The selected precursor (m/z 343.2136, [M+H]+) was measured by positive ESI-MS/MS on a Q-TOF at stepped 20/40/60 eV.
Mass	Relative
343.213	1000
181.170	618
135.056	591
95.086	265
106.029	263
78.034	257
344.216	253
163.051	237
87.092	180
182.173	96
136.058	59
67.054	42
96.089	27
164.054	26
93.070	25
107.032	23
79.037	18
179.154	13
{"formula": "C19H26N4O2", "rdbe": "9", "groups": "amide, tertiary amine, pyridine, piperazine", "smiles": "O=C(NCC(=O)N1CCN(C2CC3CCC2C3)CC1)c1ccccn1", "name": "N-[2-(4-{bicyclo[2.2.1]heptan-2-yl}piperazin-1-yl)-2-oxoethyl]pyridine-2-carboxamide"}
